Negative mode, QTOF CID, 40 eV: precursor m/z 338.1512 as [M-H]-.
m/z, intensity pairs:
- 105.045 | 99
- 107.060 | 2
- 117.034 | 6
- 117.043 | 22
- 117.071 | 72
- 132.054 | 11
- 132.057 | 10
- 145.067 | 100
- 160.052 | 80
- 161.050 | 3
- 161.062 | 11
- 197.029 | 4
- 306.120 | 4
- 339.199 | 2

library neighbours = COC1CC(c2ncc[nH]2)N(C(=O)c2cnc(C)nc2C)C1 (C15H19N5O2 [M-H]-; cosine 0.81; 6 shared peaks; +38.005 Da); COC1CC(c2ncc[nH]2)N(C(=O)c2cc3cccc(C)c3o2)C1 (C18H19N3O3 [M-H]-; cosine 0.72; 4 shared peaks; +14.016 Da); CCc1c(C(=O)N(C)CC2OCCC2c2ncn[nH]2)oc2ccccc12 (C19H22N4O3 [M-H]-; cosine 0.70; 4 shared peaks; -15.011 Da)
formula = C19H21N3O3
rdbe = 11
groups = amide; methoxy; benzene ring; pyrrolidine; furan; imidazole
name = 2-[(4R)-1-(3-ethyl-1-benzofuran-2-carbonyl)-4-methoxypyrrolidin-2-yl]-1H-imidazole
smiles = CCc1c(C(=O)N2CC(OC)CC2c2ncc[nH]2)oc2ccccc12
